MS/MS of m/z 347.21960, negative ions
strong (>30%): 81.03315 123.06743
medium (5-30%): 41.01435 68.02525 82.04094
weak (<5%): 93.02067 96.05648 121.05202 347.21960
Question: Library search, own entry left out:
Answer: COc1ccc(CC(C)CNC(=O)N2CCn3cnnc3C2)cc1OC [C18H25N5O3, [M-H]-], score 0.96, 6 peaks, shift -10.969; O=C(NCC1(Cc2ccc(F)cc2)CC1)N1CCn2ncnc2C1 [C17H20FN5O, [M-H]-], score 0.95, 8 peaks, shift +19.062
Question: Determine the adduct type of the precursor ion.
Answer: [M-H]-
Question: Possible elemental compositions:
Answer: C22H30F2O (+1.2 ppm), C17H28N6O2 (-1.4 ppm), C19H37ClOS (+4.3 ppm); 12 CHNOPSFCl formulas within 5 ppm
Question: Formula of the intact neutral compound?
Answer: C17H28N6O2
Question: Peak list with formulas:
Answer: 123.06743 C5H7N4-; 81.03315 C3H3N3-; 68.02525 C2H2N3-
Question: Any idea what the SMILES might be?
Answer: O=C(NCC1(N2CCOCC2)CCCCC1)N1CCn2cnnc2C1
Question: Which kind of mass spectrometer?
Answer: Orbitrap ID-X, MSn scans merged into one pseudo-MS2
Question: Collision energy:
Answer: merged NCE 20/30/40/60
